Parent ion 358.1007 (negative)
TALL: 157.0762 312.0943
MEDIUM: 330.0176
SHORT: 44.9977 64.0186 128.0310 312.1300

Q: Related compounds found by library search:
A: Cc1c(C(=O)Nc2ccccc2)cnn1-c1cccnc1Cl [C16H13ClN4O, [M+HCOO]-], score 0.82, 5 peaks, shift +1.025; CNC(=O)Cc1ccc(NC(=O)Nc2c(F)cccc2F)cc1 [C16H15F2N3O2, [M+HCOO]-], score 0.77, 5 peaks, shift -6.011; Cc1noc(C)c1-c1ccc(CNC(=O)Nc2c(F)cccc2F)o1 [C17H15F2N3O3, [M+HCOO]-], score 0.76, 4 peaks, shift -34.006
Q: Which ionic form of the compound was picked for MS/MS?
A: [M+HCOO]-
Q: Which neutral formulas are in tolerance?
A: C17H13F2N3O (-0.5 ppm), C9H17F2N5O3S (+1.5 ppm), C12H19N5OS2 (-1.9 ppm), C11H18ClF6N (-2.2 ppm), C14H14F3N3O2 (-4.2 ppm); 23 CHNOPSFCl formulas within 5 ppm
Q: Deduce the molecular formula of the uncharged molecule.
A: C17H13F2N3O
Q: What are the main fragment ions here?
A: 312.0943 C17H12F2N3O-; 64.0186 C4H2N-
Q: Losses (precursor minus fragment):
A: CH2O2 (formic acid from the adduct) to 312.0943
Q: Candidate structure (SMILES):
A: Cc1c(C(=O)Nc2cc(F)cc(F)c2)cnn1-c1ccccc1
Q: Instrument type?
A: Orbitrap ID-X
Q: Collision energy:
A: 30% (normalized)
